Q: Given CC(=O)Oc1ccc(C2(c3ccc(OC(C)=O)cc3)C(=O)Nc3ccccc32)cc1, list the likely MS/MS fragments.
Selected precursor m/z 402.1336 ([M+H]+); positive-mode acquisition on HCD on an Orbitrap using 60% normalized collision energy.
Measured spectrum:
224.0707:100[C14H10NO2+] 196.0757:30[C13H10NO+] 197.0594:4 223.0627:3[C14H9NO2+] 168.0811:2
